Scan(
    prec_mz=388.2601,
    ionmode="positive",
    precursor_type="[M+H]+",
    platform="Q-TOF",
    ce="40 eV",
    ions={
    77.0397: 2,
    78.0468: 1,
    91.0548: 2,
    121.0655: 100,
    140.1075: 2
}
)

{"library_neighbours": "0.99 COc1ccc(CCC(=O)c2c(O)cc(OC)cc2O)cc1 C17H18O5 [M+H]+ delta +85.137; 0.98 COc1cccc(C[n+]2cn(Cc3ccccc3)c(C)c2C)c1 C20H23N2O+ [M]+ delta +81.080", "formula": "C22H33N3O3", "fragments": "121.0655 C8H9O+", "smiles": "CCCC(=O)N1CCCC1C(=O)N1CCCN(Cc2ccc(OC)cc2)CC1", "name": "1-(2-{4-[(4-methoxyphenyl)methyl]-1,4-diazepane-1-carbonyl}pyrrolidin-1-yl)butan-1-one"}
